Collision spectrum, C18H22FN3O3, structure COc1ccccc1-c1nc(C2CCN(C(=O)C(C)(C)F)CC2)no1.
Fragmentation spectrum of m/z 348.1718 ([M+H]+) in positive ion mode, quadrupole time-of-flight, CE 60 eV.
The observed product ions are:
#m/z,Int. [%],ion
77.0390,57,C6H5+
79.0548,6,
92.0262,25,
105.0342,5,
107.0497,2,C7H7O+
120.0214,7,
135.0450,100,
Ion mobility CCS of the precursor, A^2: 172.9
